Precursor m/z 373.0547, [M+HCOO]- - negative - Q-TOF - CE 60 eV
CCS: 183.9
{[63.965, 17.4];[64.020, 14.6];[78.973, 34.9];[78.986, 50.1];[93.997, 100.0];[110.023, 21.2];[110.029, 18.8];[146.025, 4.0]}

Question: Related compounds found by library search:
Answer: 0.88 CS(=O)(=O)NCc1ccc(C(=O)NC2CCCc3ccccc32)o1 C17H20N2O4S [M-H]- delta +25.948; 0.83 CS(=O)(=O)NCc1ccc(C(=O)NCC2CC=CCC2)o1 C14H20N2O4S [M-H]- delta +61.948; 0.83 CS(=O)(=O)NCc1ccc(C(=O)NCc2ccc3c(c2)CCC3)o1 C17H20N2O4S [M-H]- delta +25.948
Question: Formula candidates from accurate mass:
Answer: C10H14F6O3S (-0.9 ppm), C13H16N2O4S2 (+4.1 ppm), C16H12F4OS (+6.1 ppm), C10H12N6O5S (-7.6 ppm); 97 CHNOPSFCl formulas within 10 ppm
Question: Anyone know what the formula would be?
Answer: C13H16N2O4S2
Question: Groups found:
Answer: amide, sulfonamide, furan, thiophene
Question: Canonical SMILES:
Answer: Cc1ccc(CNC(=O)c2ccc(CNS(C)(=O)=O)o2)s1
